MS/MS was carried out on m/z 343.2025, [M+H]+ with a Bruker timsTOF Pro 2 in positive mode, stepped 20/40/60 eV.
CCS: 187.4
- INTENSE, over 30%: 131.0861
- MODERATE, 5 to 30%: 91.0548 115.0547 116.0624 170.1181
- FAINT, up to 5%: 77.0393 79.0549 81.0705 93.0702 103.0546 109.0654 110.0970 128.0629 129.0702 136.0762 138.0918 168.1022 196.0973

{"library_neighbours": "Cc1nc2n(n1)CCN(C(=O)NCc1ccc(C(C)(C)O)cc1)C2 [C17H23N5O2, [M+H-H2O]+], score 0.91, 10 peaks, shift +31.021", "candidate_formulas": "C13H32ClN4O2P (+0.2 ppm), C20H26N2O3 (+2.6 ppm), C18H28F2N2S (+3.2 ppm), C15H27ClN6O (+5.1 ppm), C15H24F2N6O (-8.0 ppm); 39 CHNOPSFCl formulas within 10 ppm", "formula": "C20H26N2O3", "smiles": "COC(=O)C1CC12CCN(C(=O)NCc1ccc(C3CC3)cc1)CC2"}
